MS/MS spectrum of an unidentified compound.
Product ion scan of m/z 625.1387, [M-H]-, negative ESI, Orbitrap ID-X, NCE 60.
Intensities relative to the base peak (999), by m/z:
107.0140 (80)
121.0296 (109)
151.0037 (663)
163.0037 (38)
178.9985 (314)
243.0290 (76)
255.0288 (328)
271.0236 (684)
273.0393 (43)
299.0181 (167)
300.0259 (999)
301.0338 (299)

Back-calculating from [M-H]-, 625.1387 + 1.0073 yields a neutral mass of 626.1460 Da.
Entry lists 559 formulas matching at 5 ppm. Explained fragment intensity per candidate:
C29H24F2N4O10 -0.1 ppm, 100%
C31H30O12S +0.3 ppm, 100%
C27H30O17 -3.7 ppm, 100%
Tied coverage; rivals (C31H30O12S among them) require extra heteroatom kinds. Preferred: C27H30O17, -3.7 ppm, RDBE 13.
Major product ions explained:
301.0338 C15H9O7-, loss of C12H20O10
300.0259 C15H8O7-, loss of C12H21O10
299.0181 C15H7O7-, loss of C12H22O10
273.0393 C14H9O6-, loss of C13H20O11
271.0236 C14H7O6-, loss of C13H22O11
255.0288 C14H7O5-, loss of C13H22O12
151.0037 C7H3O4-, loss of C20H26O13; flavonoid A-ring RDA ion (1,3A-)
121.0296 C7H5O2-, loss of C20H24O15
107.0140 C6H3O2-, loss of C21H26O15
Cleavage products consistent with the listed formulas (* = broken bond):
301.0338 *Oc1ccc(-c2oc3cc(O)cc(O)c3c(=O)c2O*)cc1O
300.0259 *Oc1ccc(-c2oc3cc(O)cc(O)c3c(=O)c2O*)cc1O
299.0181 *Oc1ccc(-c2oc3cc(O)cc(O)c3c(=O)c2O*)cc1O
107.0140 *Oc1ccc(*)cc1O
Output: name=Quercetin 3,4'-diglucoside; formula=C27H30O17; smiles=O=c1c(OC2OC(CO)C(O)C(O)C2O)c(-c2ccc(OC3OC(CO)C(O)C(O)C3O)c(O)c2)oc2cc(O)cc(O)c12
Classification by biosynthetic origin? Shikimates and Phenylpropanoids > Flavonoids > Flavonols
